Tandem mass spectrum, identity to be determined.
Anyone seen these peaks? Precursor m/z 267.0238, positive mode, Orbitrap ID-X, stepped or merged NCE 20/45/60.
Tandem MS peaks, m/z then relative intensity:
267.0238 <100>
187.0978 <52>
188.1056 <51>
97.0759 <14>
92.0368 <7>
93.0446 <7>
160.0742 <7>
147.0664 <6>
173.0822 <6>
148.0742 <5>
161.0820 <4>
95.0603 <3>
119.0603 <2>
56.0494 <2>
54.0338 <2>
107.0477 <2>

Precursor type [M+H]+; M(neutral) = 267.0238 - 1.0073 = 266.0165 Da.
Elemental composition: C10H11BrN4, -0.7 ppm, RDBE 7.
Key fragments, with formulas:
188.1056 C10H12N4+, loss of a bromine radical (Br)
187.0978 C10H11N4+, loss of hydrogen bromide (BrH)
173.0822 C9H9N4+, loss of CH3Br
161.0820 C8H9N4+, loss of C2H3Br
160.0742 C8H8N4+, loss of C2H4Br
148.0742 C7H8N4+, loss of C3H4Br
147.0664 C7H7N4+, loss of C3H5Br
93.0446 C5H5N2+, loss of C5H7BrN2
92.0368 C5H4N2+, loss of C5H8BrN2
Putative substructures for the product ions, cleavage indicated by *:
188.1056 *c1c[nH]c(-c2nnc3n2CCCC3)c1
187.0978 *c1c[nH]c(-c2nnc3n2CCCC3)c1
We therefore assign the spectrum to Brc1c[nH]c(-c2nnc3n2CCCC3)c1, a compound of formula C10H11BrN4.
